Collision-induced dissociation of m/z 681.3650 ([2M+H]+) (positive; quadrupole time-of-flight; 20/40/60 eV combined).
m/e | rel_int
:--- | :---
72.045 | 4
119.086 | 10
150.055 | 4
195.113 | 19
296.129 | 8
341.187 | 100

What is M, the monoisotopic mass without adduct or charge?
340.1787
Write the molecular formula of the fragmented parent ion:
C40H49N4O6+
Main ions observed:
341.187 C20H25N2O3+; 296.129 C18H18NO3+; 195.113 C10H15N2O2+; 150.055 C8H8NO2+; 119.086 C9H11+
What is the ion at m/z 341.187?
C20H25N2O3+
What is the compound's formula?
C20H24N2O3
Number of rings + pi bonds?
10
Which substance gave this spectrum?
3-methoxy-N,N-dimethyl-4-(2-methyl-2-phenylpropanamido)benzamide
Output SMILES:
COc1cc(C(=O)N(C)C)ccc1NC(=O)C(C)(C)c1ccccc1
